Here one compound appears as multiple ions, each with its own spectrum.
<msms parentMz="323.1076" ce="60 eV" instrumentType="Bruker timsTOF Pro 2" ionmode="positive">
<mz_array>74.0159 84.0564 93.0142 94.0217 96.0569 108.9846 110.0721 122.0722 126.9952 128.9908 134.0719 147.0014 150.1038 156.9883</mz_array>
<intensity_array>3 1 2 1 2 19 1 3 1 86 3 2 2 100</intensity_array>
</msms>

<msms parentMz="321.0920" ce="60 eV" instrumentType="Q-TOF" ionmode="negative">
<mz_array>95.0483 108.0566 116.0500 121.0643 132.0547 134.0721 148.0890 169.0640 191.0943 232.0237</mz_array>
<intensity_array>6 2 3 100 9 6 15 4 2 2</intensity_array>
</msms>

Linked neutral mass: 322.1003 from 323.1076 as [M+H]+; 322.0993 from 321.0920 as [M-H]-
Question: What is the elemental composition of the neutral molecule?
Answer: C15H16ClFN4O
Question: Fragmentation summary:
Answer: from the [M-H]- precursor, 134.0721 C7H8N3-; 95.0483 C6H7O-
Question: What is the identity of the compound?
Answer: 1-(3-chloro-2-fluorobenzoyl)-2-(5-methyl-1H-1,2,4-triazol-3-yl)piperidine
Question: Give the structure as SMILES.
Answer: n1c(C2CCCCN2C(=O)c2cccc(Cl)c2F)n[nH]c1C
